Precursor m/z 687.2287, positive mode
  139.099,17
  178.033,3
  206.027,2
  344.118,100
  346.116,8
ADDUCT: [2M+H]+
NEUTRAL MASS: 343.1103
FORMULA: C16H17N5O2S
PRECURSOR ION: C32H35N10O4S2+
SMILES: Cc1oc(-c2ccsc2)nc1CC(=O)N1CCn2c(C)nnc2C1
INSTRUMENT: Bruker timsTOF Pro 2
COLLISION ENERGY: stepped 20/40/60 eV
CCS: 245.3
